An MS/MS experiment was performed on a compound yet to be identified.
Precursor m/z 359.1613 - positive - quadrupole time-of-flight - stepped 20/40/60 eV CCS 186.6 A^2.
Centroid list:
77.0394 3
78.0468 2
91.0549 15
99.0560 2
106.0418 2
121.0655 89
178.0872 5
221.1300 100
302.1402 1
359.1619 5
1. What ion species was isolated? [M+H]+
2. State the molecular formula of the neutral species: C19H22N2O5
3. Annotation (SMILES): c1c(OCCNC(=O)N(C)Cc2cccc(OC)c2)ccc2c1OCO2
